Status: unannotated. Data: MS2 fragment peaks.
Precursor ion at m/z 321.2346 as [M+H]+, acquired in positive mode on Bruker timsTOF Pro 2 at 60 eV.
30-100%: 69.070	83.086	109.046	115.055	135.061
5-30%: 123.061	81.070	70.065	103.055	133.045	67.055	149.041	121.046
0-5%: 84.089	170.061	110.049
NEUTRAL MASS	320.2264
PRECURSOR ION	C19H30FN2O+
FRAGMENTS	109.046 C7H6F+, 83.086 C6H11+, 69.070 C5H9+
DIAGNOSTIC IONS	109.046 = fluorobenzyl
FORMULA	C19H29FN2O
RDBE	6
GROUPS	amide, secondary amine, benzene ring, aryl fluoride
NAME	2-[(4-fluorophenyl)methyl]-3-{[4-(propan-2-yl)cyclohexyl]amino}propanamide
SMILES	c1cc(CC(CNC2CCC(C(C)C)CC2)C(N)=O)ccc1F
